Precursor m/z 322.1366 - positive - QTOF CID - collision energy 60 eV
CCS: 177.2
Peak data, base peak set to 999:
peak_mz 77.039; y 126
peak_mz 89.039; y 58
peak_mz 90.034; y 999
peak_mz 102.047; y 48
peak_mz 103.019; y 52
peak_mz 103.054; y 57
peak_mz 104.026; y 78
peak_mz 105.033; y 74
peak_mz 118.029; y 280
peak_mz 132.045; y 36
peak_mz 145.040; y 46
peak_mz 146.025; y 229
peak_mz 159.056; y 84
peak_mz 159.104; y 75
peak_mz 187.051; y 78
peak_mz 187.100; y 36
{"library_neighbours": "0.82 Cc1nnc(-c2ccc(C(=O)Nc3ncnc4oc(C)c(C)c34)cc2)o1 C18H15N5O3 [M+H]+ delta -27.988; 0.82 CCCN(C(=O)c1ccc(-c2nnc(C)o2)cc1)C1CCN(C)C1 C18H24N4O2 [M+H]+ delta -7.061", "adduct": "[M+H]+", "formula": "C16H17F2N3O2", "smiles": "Cc1nnc(-c2ccc(C(=O)N3CCCCC3C(F)F)cc2)o1"}
